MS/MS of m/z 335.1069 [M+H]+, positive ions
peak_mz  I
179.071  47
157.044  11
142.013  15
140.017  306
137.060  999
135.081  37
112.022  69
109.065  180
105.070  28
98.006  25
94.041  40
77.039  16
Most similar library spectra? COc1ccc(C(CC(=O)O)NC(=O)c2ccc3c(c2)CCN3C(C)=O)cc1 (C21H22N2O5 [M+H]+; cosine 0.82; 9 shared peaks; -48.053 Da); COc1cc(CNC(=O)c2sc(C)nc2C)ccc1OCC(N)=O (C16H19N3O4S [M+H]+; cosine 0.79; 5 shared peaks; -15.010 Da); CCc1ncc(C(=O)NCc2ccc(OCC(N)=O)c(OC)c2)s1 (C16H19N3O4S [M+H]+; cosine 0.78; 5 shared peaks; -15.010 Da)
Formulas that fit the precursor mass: C11H21F2O7P (+1.0 ppm), C16H18N2O4S (+2.7 ppm), C10H23ClN2O6S (+9.2 ppm); 90 CHNOPSFCl formulas within 10 ppm
Which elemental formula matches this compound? C16H18N2O4S
What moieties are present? carboxylic acid, amide, methoxy, benzene ring, thiazole
Connectivity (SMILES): O=C(O)CC(NC(=O)CCc1nccs1)c1ccc(OC)cc1
MS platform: Bruker timsTOF Pro 2
Energy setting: 40 eV
CCS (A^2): 182.0
